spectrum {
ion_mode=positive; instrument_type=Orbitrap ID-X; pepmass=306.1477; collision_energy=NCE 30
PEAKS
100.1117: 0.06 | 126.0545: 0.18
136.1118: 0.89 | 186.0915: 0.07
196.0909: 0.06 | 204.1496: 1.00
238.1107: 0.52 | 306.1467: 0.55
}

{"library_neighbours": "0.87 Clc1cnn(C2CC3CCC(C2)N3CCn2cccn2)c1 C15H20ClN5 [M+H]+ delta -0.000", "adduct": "[M+H]+", "candidate_formulas": "C15H19F4NO (+0.5 ppm), C12H23N3O4S (-1.7 ppm), C20H19NO2 (-3.8 ppm); 14 CHNOPSFCl formulas within 5 ppm", "formula": "C20H19NO2", "fragments": "186.0915 C12H12NO+", "smiles": "CCOc1ccc(N=Cc2c(OC)ccc3ccccc23)cc1"}
